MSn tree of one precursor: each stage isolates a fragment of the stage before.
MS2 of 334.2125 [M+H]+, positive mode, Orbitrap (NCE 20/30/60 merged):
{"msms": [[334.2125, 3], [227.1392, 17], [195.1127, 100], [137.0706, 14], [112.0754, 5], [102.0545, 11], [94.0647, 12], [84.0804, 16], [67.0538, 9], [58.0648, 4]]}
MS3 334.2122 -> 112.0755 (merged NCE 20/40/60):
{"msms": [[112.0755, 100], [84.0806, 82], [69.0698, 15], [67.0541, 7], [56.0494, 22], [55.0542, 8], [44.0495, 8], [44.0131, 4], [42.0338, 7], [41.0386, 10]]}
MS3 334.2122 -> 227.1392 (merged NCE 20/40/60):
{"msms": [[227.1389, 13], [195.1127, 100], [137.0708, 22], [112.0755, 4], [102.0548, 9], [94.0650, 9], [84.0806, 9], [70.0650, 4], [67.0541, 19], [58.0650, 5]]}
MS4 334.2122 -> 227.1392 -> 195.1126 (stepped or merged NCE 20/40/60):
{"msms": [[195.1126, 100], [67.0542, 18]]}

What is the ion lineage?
C18H28N3O3+ -(C12H18N2O2)-> C6H10NO+
C18H28N3O3+ -(C7H9N)-> C11H19N2O3+ -(CH4O)-> C10H15N2O2+
Question: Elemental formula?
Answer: C18H27N3O3
Question: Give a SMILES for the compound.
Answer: COCC(C)NC(=O)C1CCCN(C(=O)Nc2cccc(C)c2)C1
